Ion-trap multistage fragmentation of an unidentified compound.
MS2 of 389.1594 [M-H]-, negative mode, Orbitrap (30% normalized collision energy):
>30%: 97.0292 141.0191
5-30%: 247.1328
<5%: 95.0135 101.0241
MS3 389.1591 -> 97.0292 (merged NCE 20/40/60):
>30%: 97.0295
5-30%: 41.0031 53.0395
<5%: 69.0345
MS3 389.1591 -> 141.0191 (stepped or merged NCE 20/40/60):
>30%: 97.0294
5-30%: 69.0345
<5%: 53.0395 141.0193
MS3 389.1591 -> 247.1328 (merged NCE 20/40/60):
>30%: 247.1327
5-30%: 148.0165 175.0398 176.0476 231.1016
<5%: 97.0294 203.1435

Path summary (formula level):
C21H25O7- -(C16H20O5)-> C5H5O2-
C21H25O7- -(C15H20O3)-> C6H5O4-
C21H25O7- -(C6H6O4)-> C15H19O3-
1. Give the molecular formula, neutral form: C21H26O7
2. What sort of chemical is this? Organoheterocyclic compounds > Naphthofurans
3. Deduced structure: CC1(C)CCCC2(C)C1C(OC(=O)C=CC=CC(=O)O)C=C1COC(=O)C12O
